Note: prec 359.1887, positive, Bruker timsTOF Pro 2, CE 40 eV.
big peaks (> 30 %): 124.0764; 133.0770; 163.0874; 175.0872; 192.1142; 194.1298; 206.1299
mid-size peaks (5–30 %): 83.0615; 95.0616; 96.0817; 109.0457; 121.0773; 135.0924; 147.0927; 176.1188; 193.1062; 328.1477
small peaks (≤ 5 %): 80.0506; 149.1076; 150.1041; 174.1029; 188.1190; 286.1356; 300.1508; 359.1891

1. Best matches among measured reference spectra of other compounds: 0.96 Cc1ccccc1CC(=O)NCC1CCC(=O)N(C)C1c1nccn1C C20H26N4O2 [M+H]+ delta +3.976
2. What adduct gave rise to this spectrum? [M+H]+
3. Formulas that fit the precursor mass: C19H23FN4O2 (+2.6 ppm), C15H31FO6S (-3.1 ppm), C11H28ClFN8S (-4.5 ppm); 59 CHNOPSFCl formulas within 10 ppm
4. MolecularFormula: C19H23FN4O2
5. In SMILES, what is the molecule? CN1C(=O)CCC(CNC(=O)Cc2cccc(F)c2)C1c1nccn1C
